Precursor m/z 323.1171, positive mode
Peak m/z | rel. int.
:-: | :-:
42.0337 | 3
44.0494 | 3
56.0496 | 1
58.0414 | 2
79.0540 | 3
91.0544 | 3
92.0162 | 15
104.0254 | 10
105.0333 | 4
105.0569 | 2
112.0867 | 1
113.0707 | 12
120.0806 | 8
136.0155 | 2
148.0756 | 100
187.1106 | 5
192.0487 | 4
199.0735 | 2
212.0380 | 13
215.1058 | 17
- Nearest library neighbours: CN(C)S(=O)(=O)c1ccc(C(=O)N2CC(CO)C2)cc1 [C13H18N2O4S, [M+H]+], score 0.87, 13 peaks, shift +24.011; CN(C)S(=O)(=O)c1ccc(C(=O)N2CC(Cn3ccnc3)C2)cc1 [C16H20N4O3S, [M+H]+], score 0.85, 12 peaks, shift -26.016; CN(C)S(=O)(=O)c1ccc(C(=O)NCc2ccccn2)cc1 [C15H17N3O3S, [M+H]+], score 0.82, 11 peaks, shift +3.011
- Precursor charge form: [M+H]+
- Neutral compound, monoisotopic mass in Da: 322.1100
- Formula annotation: C14H18N4O3S
- Peak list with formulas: 212.0380 C9H10NO3S+, 105.0333 C7H5O+, 92.0162 C2H6NOS+, 44.0494 C2H6N+, 42.0337 C2H4N+
- Instrument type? Orbitrap ID-X
- Collision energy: 60% (normalized)
